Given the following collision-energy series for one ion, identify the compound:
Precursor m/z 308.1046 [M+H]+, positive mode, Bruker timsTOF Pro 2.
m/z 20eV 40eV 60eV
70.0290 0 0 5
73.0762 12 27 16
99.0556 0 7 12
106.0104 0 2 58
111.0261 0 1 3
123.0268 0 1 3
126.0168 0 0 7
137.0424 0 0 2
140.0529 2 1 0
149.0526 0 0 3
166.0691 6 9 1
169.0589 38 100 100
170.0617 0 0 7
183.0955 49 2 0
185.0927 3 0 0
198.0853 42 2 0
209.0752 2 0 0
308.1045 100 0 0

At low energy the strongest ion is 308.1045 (C12H17F3N3OS+), but at high energy 169.0589 (C5H8F3N2O+) outgrows it.
Formula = C12H16F3N3OS
Smiles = c12ccsc1CCN(CCNC(=O)NCC(F)(F)F)C2
